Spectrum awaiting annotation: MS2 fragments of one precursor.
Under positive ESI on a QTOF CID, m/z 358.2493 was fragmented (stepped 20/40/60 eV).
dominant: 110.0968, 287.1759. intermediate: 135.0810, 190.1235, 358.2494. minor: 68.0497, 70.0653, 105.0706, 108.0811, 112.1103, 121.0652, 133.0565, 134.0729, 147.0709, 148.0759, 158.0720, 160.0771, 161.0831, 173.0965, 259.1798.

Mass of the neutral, [M+H]+ basis: 358.2493 - 1.0073 = 357.2420 Da
22 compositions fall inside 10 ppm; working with C21H31N3O2 (+1.1 ppm; RDBE 8).
Candidate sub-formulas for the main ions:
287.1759 C17H23N2O2+, loss of pyrrolidine (C4H9N)
190.1235 C12H16NO+, loss of C9H16N2O
135.0810 C9H11O+, loss of C12H21N3O
121.0652 C8H9O+, loss of C13H23N3O
110.0968 C7H12N+, loss of C14H20N2O2
The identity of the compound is COc1ccc(C(CNC(=O)C2CCCN2C2CC2)N2CCCC2)cc1, formula C21H31N3O2.
